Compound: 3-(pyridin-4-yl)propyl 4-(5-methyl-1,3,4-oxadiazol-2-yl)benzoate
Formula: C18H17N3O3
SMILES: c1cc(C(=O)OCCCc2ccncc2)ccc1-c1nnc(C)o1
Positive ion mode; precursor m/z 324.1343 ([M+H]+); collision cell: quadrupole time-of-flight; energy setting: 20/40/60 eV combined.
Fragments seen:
mz,intensity,formula
77.039,5,C6H5+
91.054,5,C7H7+
92.050,14,C6H6N+
93.057,11,C6H7N+
118.066,14,C8H8N+
120.081,73,C8H10N+
205.061,5,C10H9N2O3+
324.135,100,C18H18N3O3+
Collision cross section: 169.1
